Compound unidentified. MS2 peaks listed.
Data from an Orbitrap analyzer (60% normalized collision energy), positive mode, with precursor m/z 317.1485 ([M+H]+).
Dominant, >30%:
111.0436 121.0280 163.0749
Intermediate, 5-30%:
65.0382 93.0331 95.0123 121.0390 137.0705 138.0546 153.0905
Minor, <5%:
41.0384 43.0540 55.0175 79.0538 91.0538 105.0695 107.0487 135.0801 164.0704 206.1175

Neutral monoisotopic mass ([M+H]+): 317.1485 - 1.0073 = 316.1412 Da
Note: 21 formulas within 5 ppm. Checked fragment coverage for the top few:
C11H21N6O3P -0.2 ppm, 100%
C12H21ClN6O2 -0.7 ppm, 100%
C10H17FN8O3 +1.5 ppm, 99%
C17H20N2O4 -3.4 ppm, 100%
C15H19F3N2O2 +4.3 ppm, 100%
Candidate C17H20N2O4 preferred (-3.4 ppm, RDBE 9); candidates such as C11H21N6O3P achieve the same coverage only with more heteroatom kinds.
Main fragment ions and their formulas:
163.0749 C10H11O2+, loss of C7H10N2O2
138.0546 C7H8NO2+, loss of C10H13NO2
137.0705 C7H9N2O+, loss of C10H12O3
121.0280 C7H5O2+, loss of C10H16N2O2
95.0123 C5H3O2+, loss of C12H18N2O2
93.0331 C6H5O+, loss of C11H16N2O3
65.0382 C5H5+, loss of C12H16N2O4
Annotation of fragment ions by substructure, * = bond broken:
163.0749 *C(=O)c1cccc(OCCC)c1
138.0546 *CCNC(=O)c1ccco1
121.0280 *Oc1cccc(C(*)=O)c1
95.0123 *C(=O)c1ccco1
Conclusion: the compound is CCCOc1cccc(C(=O)NCCNC(=O)c2ccco2)c1, formula C17H20N2O4.
